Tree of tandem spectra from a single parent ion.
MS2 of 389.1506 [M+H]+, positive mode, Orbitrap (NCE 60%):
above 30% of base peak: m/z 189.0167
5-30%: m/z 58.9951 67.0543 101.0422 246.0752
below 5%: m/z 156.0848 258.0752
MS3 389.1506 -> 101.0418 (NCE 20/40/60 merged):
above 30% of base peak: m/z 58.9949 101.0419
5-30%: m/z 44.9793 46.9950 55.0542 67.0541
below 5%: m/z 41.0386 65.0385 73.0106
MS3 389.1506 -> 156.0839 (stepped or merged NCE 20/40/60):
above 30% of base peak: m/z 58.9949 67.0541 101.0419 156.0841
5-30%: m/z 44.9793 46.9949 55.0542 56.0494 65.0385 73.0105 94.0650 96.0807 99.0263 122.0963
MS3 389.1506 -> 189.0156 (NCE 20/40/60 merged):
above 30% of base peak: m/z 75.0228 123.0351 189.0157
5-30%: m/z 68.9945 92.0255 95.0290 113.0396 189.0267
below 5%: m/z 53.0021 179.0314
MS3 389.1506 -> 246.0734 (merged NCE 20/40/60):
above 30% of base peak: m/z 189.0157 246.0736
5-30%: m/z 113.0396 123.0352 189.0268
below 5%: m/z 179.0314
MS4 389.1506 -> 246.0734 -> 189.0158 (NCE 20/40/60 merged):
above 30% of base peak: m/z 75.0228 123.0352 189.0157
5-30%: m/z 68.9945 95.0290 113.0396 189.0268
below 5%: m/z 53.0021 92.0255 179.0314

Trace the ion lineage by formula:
C18H24F3N2O2S+ -(C13H15F3N2O2)-> C5H9S+
C18H24F3N2O2S+ -(C10H10F3NO2)-> C8H14NS+
C18H24F3N2O2S+ -(C10H20N2S)-> C8H4F3O2+
C18H24F3N2O2S+ -(C7H13NS)-> C11H11F3NO2+ -(C3H7N)-> C8H4F3O2+
Formula	C18H23F3N2O2S
Smiles	O=C(c1ccc(OC(F)(F)F)cc1)N1CCCN(C2CCSCC2)CC1
